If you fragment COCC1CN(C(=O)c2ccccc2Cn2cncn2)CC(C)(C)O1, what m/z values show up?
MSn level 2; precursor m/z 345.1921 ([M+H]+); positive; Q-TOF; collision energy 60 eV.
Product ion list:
MAJOR (30-100%): 91.0550 [C7H7+]	119.0499 [C8H7O+]	132.0454 [C8H6NO+]	134.0610 [C8H8NO+]	146.0609 [C9H8NO+]	159.0560
MODERATE (5-30%): 77.0395 [C6H5+]	104.0503 [C7H6N+]	116.0502 [C8H6N+]	118.0650 [C8H8N+]	128.0511 [C9H6N+]	186.0681 [C10H8N3O+]
CCS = 185.0
